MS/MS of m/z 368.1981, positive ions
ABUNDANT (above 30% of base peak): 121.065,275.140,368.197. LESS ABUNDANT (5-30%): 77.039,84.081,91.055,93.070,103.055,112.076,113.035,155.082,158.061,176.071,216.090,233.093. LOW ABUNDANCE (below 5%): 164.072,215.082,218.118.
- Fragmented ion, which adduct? [M+H]+
- Formula: C21H25N3O3
- Formula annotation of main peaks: 275.140 C15H19N2O3+, 155.082 C7H11N2O2+, 121.065 C8H9O+, 112.076 C6H10NO+, 84.081 C5H10N+
- Diagnostic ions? 91.055 = benzyl/tropylium, 84.081 = tetrahydropyridinium (piperidine type), 77.039 = phenyl
- Deduced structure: CN(C(=O)NCCc1cccc(O)c1)C1CCCN(c2ccccc2)C1=O
- Library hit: 1-[2-(3-hydroxyphenyl)ethyl]-3-methyl-3-(2-oxo-1-phenylpiperidin-3-yl)urea
- MS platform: Bruker timsTOF Pro 2
- Collision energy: stepped 20/40/60 eV
- CCS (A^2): 181.3
